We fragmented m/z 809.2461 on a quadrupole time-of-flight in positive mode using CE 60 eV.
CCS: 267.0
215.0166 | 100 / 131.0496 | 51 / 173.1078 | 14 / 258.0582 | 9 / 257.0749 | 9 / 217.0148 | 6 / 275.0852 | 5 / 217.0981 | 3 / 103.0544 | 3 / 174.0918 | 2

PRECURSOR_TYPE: [2M+H]+. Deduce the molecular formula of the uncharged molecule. C23H20N2O3S. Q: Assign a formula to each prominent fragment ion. 258.0582 C14H12NO2S+, 257.0749 C14H13N2OS+, 217.0981 C12H13N2O2+, 215.0166 C12H7O2S+, 173.1078 C11H13N2+, 131.0496 C9H7O+. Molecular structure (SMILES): c12sc(C(=O)N3CCNC(=O)CC3c3ccccc3)cc1COc1ccccc1-2.
